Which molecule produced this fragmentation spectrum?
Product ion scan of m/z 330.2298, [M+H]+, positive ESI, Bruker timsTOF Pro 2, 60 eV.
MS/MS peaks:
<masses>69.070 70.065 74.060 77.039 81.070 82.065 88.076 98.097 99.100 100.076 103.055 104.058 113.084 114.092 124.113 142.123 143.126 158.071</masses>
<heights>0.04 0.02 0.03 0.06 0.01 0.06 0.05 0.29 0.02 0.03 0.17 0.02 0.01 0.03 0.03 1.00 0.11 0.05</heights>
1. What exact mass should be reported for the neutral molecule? 329.2216
2. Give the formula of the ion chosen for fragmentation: C18H28N5O+
3. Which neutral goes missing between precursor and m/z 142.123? C10H12N4
4. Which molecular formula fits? C18H27N5O
5. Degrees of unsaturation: 8
6. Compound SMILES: CN(Cc1cnn(-c2ccccc2)n1)CC1CCN(CCO)CC1
